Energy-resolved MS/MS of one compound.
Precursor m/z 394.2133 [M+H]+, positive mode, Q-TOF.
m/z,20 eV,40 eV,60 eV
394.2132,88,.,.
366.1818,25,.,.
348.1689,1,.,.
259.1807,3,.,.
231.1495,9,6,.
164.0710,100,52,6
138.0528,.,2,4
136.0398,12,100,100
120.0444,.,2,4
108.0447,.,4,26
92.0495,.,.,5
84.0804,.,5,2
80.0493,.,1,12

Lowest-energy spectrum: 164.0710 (C9H10NO2+) on top. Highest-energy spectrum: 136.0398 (C7H6NO2+) on top.
1. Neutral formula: C23H27N3O3
2. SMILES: CCOc1nc(C)ccc1C(=O)N1CCC(c2c[nH]c3ccc(OC)cc23)CC1
